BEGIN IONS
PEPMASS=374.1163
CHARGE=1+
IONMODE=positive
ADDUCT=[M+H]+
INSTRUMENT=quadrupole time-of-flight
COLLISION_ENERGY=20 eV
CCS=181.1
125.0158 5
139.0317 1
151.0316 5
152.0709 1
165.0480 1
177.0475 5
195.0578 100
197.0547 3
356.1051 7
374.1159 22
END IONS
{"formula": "C20H20ClNO4", "neutral_losses": "H2O (water) to 356.1051", "diagnostic_ions": "125.0158 = chlorobenzyl", "rdbe": "11", "smiles": "O=C(NCc1cccc(C(=O)O)c1)C1(c2ccccc2Cl)CCOCC1"}
